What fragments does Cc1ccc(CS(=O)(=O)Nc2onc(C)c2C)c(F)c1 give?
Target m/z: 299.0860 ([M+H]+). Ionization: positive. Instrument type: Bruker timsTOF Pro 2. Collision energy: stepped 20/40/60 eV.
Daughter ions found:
#m/e,intensity
77.0393,10
97.0458,2
103.0550,13
123.0614,100
178.1035,3
235.1246,6
